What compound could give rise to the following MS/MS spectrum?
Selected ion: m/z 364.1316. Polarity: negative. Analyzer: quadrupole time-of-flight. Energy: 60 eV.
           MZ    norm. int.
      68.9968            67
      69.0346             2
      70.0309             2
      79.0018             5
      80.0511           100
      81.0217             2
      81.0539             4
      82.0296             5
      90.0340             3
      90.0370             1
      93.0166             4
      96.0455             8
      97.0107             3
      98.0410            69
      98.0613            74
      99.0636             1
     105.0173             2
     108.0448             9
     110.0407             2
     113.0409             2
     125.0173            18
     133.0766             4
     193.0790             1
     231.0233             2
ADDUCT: [M-H]-
FORMULA: C15H22F3N3O2S
SMILES: Cc1nc(CC(C)C)c(NC(=O)N2CCOC(C(F)(F)F)C2C)s1
NAME: 3-methyl-N-[2-methyl-4-(2-methylpropyl)-1,3-thiazol-5-yl]-2-(trifluoromethyl)morpholine-4-carboxamide
